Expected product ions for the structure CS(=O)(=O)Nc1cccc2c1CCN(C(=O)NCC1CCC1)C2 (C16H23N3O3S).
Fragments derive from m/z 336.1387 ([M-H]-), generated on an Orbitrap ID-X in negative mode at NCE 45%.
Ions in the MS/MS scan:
big peaks [above 30% of base peak]: m/z 78.9855,225.0705
mid-size peaks [5-30%]: m/z 63.9620,76.9699,147.0927
